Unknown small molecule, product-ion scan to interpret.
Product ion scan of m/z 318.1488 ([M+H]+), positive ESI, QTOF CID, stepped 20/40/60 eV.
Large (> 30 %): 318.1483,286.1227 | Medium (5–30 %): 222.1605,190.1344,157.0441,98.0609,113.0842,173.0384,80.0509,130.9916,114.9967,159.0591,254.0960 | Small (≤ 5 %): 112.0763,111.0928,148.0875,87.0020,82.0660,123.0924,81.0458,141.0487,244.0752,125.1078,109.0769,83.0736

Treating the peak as [M+H]+ leaves a neutral of 318.1488 - 1.0073 = 317.1415 Da.
Candidates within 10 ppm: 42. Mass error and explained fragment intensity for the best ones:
C12H21FN5O2P -0.5 ppm, 85%
C11H17F2N7O2 +1.1 ppm, 86%
C13H23N3O4S +1.9 ppm, 96%
The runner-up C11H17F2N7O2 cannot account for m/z 130.9916, which C13H23N3O4S explains as C3H3N2O2S+.
With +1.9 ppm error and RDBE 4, C13H23N3O4S fits the fragments better than the alternatives.
Main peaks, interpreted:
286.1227 C12H20N3O3S+, loss of methanol (CH4O)
173.0384 C6H9N2O2S+, loss of C7H15NO2
157.0441 C6H9N2OS+, loss of C7H15NO3
113.0842 C6H11NO+, loss of C7H13N2O3S
98.0609 C5H8NO+, loss of C8H16N2O3S
Substructures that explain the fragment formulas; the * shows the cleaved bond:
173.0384 *S(=O)(=O)c1cn(C(C)C)cn1
98.0609 *C1CC(OC)CN1*
Result: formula C13H23N3O4S, SMILES c1c(S(=O)(=O)N2CC(OC)CC2COC)ncn1C(C)C
